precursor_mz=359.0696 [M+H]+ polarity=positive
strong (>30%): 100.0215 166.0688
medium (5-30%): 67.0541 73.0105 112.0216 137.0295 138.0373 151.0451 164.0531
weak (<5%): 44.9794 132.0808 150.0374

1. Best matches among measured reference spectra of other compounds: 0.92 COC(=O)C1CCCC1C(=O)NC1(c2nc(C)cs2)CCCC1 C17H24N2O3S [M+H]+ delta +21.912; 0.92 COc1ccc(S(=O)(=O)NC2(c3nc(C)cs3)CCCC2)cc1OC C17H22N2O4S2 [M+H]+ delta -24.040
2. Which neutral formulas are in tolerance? C15H16F2N2O2S2 (+0.6 ppm), C8H14ClF2N8O2P (-3.0 ppm), C20H13F3OS (-4.5 ppm), C11H16ClF5O5 (+4.7 ppm), C13H8ClFN10 (+4.8 ppm); 79 CHNOPSFCl formulas within 5 ppm
3. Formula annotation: C15H16F2N2O2S2
4. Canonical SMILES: Cc1csc(C2(NS(=O)(=O)c3c(F)cccc3F)CCCC2)n1
5. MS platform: Orbitrap ID-X
6. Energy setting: 60% (normalized)
